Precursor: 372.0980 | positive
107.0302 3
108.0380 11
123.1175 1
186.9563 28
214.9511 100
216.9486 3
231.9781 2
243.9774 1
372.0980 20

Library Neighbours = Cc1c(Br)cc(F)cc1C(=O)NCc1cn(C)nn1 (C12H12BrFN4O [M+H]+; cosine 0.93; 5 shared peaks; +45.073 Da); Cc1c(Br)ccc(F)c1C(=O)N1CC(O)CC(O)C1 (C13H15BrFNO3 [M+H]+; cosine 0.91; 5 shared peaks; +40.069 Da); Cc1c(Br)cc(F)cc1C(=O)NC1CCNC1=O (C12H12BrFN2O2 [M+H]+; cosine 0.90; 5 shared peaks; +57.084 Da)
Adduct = [M+H]+
Neutral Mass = 371.0896
Formula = C17H23BrFNO2
Groups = amide, benzene ring, aryl fluoride, aryl bromide
Smiles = Cc1ccc(F)c(Br)c1C(=O)NCC(C)(C)C1CCOCC1
Instrument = Bruker timsTOF Pro 2
Collision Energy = 20/40/60 eV combined
Ccs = 173.6
